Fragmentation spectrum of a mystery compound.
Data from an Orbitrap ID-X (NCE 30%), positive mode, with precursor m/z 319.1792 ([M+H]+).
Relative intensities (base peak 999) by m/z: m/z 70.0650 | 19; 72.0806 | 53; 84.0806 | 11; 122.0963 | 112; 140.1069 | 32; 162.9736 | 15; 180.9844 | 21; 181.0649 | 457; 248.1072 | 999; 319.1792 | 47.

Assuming [M+H]+, subtracting the adduct gives 319.1792 - 1.0073 = 318.1719 Da for the neutral.
5 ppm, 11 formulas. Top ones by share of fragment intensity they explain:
C11H20F2N8O -2.8 ppm, 98%
C21H22N2O -4.1 ppm, 98%
C13H24ClFN6 -5.0 ppm, 96%
Parsimony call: C21H22N2O (-4.1 ppm, RDBE 12) beats C11H20F2N8O, which covers the fragments equally but needs more heteroatom kinds.
Working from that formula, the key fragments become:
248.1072 C17H14NO+, loss of pyrrolidine (C4H9N)
181.0649 C13H9O+, loss of C8H14N2
122.0963 C8H12N+, loss of C13H11NO
72.0806 C4H10N+, loss of C17H13NO
Structural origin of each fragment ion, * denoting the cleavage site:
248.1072 *CC#CCNC(=O)c1ccc(-c2ccccc2)cc1
181.0649 *C(=O)c1ccc(-c2ccccc2)cc1
122.0963 *CC#CCN1CCCC1
72.0806 *N1CCCC1
Assigned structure O=C(NCC#CCN1CCCC1)c1ccc(-c2ccccc2)cc1; molecular formula C21H22N2O.
